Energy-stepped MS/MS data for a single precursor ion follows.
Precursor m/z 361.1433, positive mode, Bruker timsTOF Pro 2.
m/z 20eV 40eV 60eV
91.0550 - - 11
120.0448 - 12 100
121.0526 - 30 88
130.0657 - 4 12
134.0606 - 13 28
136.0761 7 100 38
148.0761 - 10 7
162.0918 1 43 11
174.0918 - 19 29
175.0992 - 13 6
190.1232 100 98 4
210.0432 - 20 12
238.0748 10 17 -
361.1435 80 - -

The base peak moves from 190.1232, C12H16NO+, at the lowest energy to 120.0448, C7H6NO+, at the highest.
Name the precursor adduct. [M+H]+. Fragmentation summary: 238.0748 C11H13ClN3O+; 210.0432 C9H9ClN3O+; 190.1232 C12H16NO+; 174.0918 C11H12NO+; 162.0918 C10H12NO+; 136.0761 C8H10NO+; 134.0606 C8H8NO+; 130.0657 C9H8N+. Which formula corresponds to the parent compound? C18H21ClN4O2. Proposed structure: COc1ccccc1N1CCC(Nc2ncc(C(N)=O)cc2Cl)CC1.
